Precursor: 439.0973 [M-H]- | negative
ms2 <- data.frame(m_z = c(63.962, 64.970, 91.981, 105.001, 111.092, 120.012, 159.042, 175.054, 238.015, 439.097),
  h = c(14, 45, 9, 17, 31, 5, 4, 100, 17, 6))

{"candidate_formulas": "C10H27Cl2N8O3PS (+1.0 ppm), C17H23F3N2O4S2 (-1.3 ppm), C25H25ClOS2 (+2.4 ppm); 157 CHNOPSFCl formulas within 5 ppm", "formula": "C17H23F3N2O4S2", "groups": "sulfonamide; benzene ring; piperidine; trifluoromethyl", "smiles": "N(CC1CCN(S(=O)(=O)C2CC2)CC1)S(=O)(=O)Cc1ccc(C(F)(F)F)cc1", "instrument": "Orbitrap ID-X", "collision_energy": "45% (normalized)"}
